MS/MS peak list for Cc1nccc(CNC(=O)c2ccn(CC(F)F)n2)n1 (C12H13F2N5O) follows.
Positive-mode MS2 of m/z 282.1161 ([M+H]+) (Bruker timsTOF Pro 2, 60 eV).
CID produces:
159.037 100 C6H5F2N2O+
212.094 56 C11H10N5+
123.079 53
139.031 51 C6H4FN2O+
82.053 47 C4H6N2+
95.025 27 C4H3N2O+
81.045 20 C4H5N2+
108.032 19
159.067 11
95.061 11
84.025 10
170.071 9
134.072 9 C7H8N3+
122.072 8 C6H8N3+
118.053 8
194.072 7
CCS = 164.3
